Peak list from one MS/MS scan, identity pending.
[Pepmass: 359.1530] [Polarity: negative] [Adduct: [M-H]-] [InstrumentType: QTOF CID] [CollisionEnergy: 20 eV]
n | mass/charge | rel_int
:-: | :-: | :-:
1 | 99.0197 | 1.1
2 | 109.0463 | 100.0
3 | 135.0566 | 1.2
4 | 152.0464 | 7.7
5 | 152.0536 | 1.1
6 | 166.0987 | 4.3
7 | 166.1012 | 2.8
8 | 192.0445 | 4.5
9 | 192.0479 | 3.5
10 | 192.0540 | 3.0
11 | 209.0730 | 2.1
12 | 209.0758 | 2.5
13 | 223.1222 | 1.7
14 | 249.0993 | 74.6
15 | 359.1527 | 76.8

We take [M-H]-, so the intact neutral weighs 359.1530 + 1.0073 = 360.1603 Da.
Mass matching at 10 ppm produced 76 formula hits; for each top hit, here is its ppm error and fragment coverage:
C11H21FN10OS -0.5 ppm, 100%
C18H21FN4O3 +1.4 ppm, 100%
C16H26FN2O4P -3.2 ppm, 98%
C12H22FN8O2P +4.3 ppm, 100%
Result: C18H21FN4O3 (+1.4 ppm, RDBE 10). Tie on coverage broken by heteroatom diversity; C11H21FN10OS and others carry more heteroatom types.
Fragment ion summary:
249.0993 C11H13N4O3-, loss of C7H7F
192.0479 C10H7FNO2-, loss of C8H13N3O
166.0987 C8H12N3O-, loss of C10H8FNO2
109.0463 C7H6F-, loss of C11H14N4O3
Confirmed: Cc1noc(C2CCN(C(=O)CNC(=O)Cc3cccc(F)c3)CC2)n1 (C18H21FN4O3).
